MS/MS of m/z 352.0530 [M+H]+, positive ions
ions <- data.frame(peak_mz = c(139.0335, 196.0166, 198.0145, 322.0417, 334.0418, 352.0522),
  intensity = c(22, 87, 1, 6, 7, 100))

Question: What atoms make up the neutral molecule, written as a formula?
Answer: C15H14ClN3O3S
Question: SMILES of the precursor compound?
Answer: CC(=O)Nc1ccc(Cl)c(C(=O)Nc2nc3c(s2)COCC3)c1
Question: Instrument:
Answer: Bruker timsTOF Pro 2
Question: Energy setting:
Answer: 20 eV
Question: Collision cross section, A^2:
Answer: 183.4
